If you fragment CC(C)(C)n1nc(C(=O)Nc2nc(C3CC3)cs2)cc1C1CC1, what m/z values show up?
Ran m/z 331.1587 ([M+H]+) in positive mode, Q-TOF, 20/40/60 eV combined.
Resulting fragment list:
MZ;abundance [%]
275.0979;100
135.0563;63
331.1594;34
141.0489;30
77.0394;8
257.0866;7
113.0176;3
CCS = 184.8
